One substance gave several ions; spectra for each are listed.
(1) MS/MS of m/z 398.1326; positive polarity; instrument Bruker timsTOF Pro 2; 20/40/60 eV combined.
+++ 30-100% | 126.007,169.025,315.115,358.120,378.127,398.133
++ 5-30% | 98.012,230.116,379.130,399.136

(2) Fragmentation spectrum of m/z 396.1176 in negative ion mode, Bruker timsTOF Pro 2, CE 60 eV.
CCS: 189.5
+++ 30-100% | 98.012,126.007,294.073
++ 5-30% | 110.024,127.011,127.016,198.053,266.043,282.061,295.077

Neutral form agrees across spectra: 397.1253 from 398.1326 as [M+H]+; 397.1249 from 396.1176 as [M-H]-.
Question: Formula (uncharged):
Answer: C18H18F3N3O4
Question: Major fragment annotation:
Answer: from the [M+H]+ precursor, 378.127 C18H18F2N3O4+, 358.120 C18H17FN3O4+, 230.116 C12H15F3N+, 169.025 C6H5N2O4+
Question: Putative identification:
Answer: 5-methoxy-6-{3-[3-(trifluoromethyl)phenyl]piperidine-1-carbonyl}-1,2,3,4-tetrahydropyrimidine-2,4-dione
Question: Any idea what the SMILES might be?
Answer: COc1c(C(=O)N2CCCC(c3cccc(C(F)(F)F)c3)C2)[nH]c(=O)[nH]c1=O
